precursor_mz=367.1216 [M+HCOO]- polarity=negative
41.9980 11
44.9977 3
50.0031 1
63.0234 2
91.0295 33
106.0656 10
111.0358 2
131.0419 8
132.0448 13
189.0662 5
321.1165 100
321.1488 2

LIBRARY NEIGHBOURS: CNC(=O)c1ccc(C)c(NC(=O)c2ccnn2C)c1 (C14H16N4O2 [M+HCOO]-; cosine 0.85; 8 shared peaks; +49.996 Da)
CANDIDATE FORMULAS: C10H17ClF2N8 (+0.4 ppm), C17H22O4S (-1.5 ppm), C15H16F2N4O2 (-2.3 ppm), C8H21F3N6S2 (+4.0 ppm), C17H20ClFN2O (-4.4 ppm); 24 CHNOPSFCl formulas within 5 ppm
FORMULA: C15H16F2N4O2
NEUTRAL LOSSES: CH2O2 (formic acid from the adduct) to 321.1165
SMILES: CNC(=O)c1ccc(C)c(NC(=O)c2cn(C)nc2C(F)F)c1
INSTRUMENT: Orbitrap ID-X
COLLISION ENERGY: stepped or merged NCE 15/20/60
